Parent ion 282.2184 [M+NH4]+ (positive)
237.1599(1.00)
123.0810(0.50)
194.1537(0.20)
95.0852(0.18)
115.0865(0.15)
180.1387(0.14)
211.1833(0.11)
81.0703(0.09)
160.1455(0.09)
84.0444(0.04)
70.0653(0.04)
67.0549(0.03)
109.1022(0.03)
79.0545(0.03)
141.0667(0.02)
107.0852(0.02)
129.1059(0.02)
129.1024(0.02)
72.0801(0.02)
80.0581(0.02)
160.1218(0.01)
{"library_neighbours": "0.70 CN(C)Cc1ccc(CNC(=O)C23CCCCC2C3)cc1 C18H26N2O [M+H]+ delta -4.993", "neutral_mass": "264.1838", "formula": "C15H24N2O2", "smiles": "CC1CCC(C(N)=O)CN1C(=O)C=C1CCCCC1", "instrument": "Bruker timsTOF Pro 2", "collision_energy": "stepped 20/40/60 eV", "ccs": "173.6"}
